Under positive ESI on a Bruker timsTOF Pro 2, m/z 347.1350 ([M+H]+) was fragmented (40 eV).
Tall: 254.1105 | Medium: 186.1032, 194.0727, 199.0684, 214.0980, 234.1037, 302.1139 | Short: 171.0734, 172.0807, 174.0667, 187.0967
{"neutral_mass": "346.1275", "candidate_formulas": "C14H20F2N4O2S (+0.6 ppm), C22H16F2N2 (-1.2 ppm), C19H23ClN2S (+2.0 ppm), C13H19FN4O6 (-3.3 ppm); 77 CHNOPSFCl formulas within 10 ppm", "formula": "C14H20F2N4O2S", "fragments": "302.1139 C13H18F2N3OS+; 254.1105 C12H14F2N3O+; 234.1037 C12H13FN3O+; 199.0684 C9H9F2N2O+; 194.0727 C9H9FN3O+", "neutral_losses": "CH3NO (formamide (or NH3 + CO)) to 302.1139", "smiles": "CSCCC(NC(=O)c1c(C(F)F)nc2n1CCCC2)C(N)=O"}
